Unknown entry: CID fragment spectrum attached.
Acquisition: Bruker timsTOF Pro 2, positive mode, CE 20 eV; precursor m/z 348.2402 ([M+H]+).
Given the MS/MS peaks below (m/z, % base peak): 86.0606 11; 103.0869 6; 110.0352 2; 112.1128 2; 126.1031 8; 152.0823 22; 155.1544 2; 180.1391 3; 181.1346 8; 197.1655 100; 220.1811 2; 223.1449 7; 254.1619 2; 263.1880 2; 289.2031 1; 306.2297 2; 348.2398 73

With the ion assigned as [M+H]+, the free molecule has mass 348.2402 - 1.0073 = 347.2329.
Entry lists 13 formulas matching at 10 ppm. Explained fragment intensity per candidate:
C15H30FN5O3 -1.0 ppm, 86%
C18H29N5O2 +2.3 ppm, 100%
C13H30ClN9 +4.8 ppm, 93%
C13H27F2N9 -8.1 ppm, 87%
C16H28F3N5 +9.3 ppm, 90%
Annotation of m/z 181.1346 as C10H17N2O+ requires C18H29N5O2; C13H30ClN9 cannot supply it.
Highest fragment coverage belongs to C18H29N5O2, which deviates by +2.3 ppm and has RDBE 7.
Explaining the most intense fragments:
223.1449 C12H19N2O2+, loss of C6H11N3
197.1655 C11H21N2O+, loss of C7H9N3O
181.1346 C10H17N2O+, loss of C8H13N3O
180.1391 C11H18NO+, loss of C7H12N4O
152.0823 C7H10N3O+, loss of C11H20N2O
126.1031 C6H12N3+, loss of C12H18N2O2
86.0606 C4H8NO+, loss of C14H22N4O
Substructures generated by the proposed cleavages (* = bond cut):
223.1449 *C(=O)N1CCN(C(C)=O)C2(CCCCC2)C1
197.1655 *N1CCN(C(C)=O)C2(CCCCC2)C1
180.1391 *CCN(C(C)=O)C1(C*)CCCCC1
152.0823 *C(=O)Nc1ccn(C(C)C)n1
The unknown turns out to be 1-acetyl-N-[1-(propan-2-yl)-1H-pyrazol-3-yl]-1,4-diazaspiro[5.5]undecane-4-carboxamide; its formula is C18H29N5O2 and its SMILES is CC(=O)N1CCN(C(=O)Nc2ccn(C(C)C)n2)CC12CCCCC2.
